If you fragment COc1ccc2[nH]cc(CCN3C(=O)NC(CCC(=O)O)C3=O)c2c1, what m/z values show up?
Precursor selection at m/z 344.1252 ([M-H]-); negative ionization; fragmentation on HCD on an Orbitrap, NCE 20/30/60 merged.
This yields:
41.998 40 CNO-
71.013 13 C3H3O2-
99.019 58 C3H3N2O2-
100.040 13 C4H6NO2-
111.019 34 C4H3N2O2-
127.050 71 C5H7N2O2-
128.034 14 C5H6NO3-
153.029 13 C6H5N2O3-
284.102 14 C15H14N3O3-
285.110 11 C15H15N3O3-
300.133 28 C16H18N3O3-
344.123 100 C17H18N3O5-
